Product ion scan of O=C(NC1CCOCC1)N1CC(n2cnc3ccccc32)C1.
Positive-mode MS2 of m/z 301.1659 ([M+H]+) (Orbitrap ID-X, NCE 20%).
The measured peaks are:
56.0491 (0.31)(C3H6N+)  119.0599 (0.11)(C7H7N2+)  183.1126 (0.03)(C9H15N2O2+)  301.1661 (1.00)(C16H21N4O2+)
